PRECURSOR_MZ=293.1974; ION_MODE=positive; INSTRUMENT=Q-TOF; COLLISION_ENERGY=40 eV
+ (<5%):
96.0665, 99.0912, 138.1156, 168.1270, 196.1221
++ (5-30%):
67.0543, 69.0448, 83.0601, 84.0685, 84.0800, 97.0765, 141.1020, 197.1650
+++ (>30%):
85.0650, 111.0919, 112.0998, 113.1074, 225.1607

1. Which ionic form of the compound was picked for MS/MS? [M+H]+
2. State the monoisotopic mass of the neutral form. 292.1899
3. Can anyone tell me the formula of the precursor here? C15H25N4O2+
4. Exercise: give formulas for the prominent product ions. 113.1074 C6H13N2+; 112.0998 C6H12N2+; 111.0919 C6H11N2+
5. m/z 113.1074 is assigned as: C6H13N2+
6. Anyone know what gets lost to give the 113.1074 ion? C9H12N2O2
7. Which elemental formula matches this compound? C15H24N4O2
8. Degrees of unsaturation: 6
9. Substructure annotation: amide, tertiary amine, piperazine, imidazole
10. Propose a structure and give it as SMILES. CCN1CCN(C(=O)C2CCCCO2)CC1c1ncc[nH]1
11. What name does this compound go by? 1-ethyl-2-(1H-imidazol-2-yl)-4-(oxane-2-carbonyl)piperazine
